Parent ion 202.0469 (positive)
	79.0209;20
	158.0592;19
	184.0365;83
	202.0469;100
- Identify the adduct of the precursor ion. [M+Na]+
- Exact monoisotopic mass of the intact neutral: 179.0582
- Give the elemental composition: C9H9NO3
- Main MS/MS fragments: 184.0365 C9H7NNaO2+
- Which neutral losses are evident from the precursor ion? H2O (water) to 184.0365
- Can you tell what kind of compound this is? Organoheterocyclic compounds / Pyridines and derivatives
- Candidate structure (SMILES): O=C(O)c1cc2c([nH]c1=O)CCC2
- Which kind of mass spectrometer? Orbitrap ID-X
- Collision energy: NCE 20%
